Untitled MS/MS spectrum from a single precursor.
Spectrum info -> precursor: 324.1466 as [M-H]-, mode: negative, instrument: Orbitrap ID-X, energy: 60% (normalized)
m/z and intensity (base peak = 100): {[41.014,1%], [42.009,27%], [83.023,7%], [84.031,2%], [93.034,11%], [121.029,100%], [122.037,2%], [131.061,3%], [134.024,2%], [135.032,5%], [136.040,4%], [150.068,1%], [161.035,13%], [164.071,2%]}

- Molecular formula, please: C17H19N5O2
- Compound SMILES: O(Cc1ccccc1)c1c(CNc2nn[nH]n2)cccc1OCC
